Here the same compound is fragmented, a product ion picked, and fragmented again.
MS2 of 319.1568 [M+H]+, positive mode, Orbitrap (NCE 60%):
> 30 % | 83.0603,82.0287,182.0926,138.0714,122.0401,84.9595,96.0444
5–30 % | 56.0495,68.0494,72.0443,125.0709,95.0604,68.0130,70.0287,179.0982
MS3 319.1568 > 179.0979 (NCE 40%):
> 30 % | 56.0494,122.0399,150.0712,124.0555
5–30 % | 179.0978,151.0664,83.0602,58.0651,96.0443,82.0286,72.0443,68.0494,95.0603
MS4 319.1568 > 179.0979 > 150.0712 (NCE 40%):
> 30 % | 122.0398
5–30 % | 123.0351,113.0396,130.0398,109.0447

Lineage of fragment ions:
C16H20FN4O2+ -(C6H8N2O2)-> C10H12FN2+ -(CH3N)-> C9H9FN+
{"formula": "C16H19FN4O2", "smiles": "c1ccc(N2CCN(c3cc(=O)n(C)c(=O)n3C)CC2)c(F)c1"}
